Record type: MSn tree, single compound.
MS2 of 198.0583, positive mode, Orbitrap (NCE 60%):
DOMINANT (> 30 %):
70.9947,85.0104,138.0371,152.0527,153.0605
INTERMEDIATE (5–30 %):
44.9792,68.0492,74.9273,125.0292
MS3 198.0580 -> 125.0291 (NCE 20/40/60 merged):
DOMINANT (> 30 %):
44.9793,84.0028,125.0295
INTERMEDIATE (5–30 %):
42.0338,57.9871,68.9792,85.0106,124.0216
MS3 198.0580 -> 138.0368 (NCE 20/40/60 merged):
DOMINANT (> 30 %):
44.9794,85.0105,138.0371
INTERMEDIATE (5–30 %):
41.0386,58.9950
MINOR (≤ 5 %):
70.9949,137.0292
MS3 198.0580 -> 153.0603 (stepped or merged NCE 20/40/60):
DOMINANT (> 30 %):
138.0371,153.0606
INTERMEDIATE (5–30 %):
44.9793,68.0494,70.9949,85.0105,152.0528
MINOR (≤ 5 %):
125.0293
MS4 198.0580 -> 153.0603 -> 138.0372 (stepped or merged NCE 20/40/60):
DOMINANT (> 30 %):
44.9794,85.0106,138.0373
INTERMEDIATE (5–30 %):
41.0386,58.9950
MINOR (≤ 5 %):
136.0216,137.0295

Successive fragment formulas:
C9H12NO2S+ -(C3H5O2)-> C6H7NS+
C9H12NO2S+ -(C2H4O2)-> C7H8NS+
C9H12NO2S+ -(CHO2)-> C8H11NS+ -(CH3)-> C7H8NS+
{"adduct": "[M+H]+", "formula": "C9H11NO2S", "smiles": "Cc1nc(C2CC2)sc1CC(=O)O", "name": "2-(2-cyclopropyl-4-methyl-1,3-thiazol-5-yl)acetic acid"}
